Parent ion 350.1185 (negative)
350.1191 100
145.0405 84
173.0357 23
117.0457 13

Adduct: [M-H]-
Neutral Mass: 351.1253
Candidate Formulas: C16H19ClFN5O (-1.3 ppm), C16H21N3O4S (+1.4 ppm), C9H15F6N7O (+4.4 ppm), C10H24Cl2FN5O3 (+5.0 ppm), C12H25Cl2F2N3O2 (-9.7 ppm); 74 CHNOPSFCl formulas within 10 ppm
Formula: C16H21N3O4S
Fragments: 173.0357 C9H5N2O2-, 145.0405 C8H5N2O-, 117.0457 C7H5N2-
Rdbe: 8
Groups: amide, sulfone, benzene ring, piperidine, imidazole
Smiles: CS(=O)(=O)CC1CCN(C(=O)Cn2c(=O)[nH]c3ccccc32)CC1
Instrument: Bruker timsTOF Pro 2
Collision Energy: stepped 20/40/60 eV
Ccs: 173.0
